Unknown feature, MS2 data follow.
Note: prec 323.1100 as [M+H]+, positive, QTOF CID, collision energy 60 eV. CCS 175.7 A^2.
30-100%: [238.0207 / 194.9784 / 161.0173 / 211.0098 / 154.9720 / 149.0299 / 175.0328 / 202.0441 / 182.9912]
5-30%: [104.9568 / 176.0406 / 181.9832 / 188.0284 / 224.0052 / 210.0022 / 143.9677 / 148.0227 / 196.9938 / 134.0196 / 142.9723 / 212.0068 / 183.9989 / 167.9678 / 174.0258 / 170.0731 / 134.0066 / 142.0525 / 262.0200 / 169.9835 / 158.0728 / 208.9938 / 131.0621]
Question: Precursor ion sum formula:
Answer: C15H20ClN4S+
Question: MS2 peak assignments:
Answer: 238.0207 C10H9ClN3S+; 202.0441 C10H8N3S+; 194.9784 C8H4ClN2S+; 188.0284 C9H6N3S+; 161.0173 C8H5N2S+
Question: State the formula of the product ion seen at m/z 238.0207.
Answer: C10H9ClN3S+
Question: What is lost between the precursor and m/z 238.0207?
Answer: C5H11N
Question: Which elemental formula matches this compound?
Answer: C15H19ClN4S
Question: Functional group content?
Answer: primary amine; aniline nitrogen; piperidine; thiophene; aryl chloride
Question: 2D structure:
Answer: C1CCN(c2ccc(-c3ccc(Cl)s3)nn2)CC1C(C)N
Question: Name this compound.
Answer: 1-{1-[6-(5-chlorothiophen-2-yl)pyridazin-3-yl]piperidin-3-yl}ethan-1-amine
